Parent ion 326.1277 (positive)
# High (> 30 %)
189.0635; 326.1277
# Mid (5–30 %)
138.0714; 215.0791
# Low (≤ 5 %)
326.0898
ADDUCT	[M+H]+
FORMULA	C16H15F4N3
FRAGMENTS	215.0791 C10H10F3N2+; 189.0635 C8H8F3N2+; 138.0714 C8H9FN+
GROUPS	aniline nitrogen, benzene ring, pyridine, piperazine, trifluoromethyl, aryl fluoride
SMILES	Fc1ccccc1N1CCN(c2cc(C(F)(F)F)ccn2)CC1
INSTRUMENT	Orbitrap ID-X
COLLISION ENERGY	NCE 20%
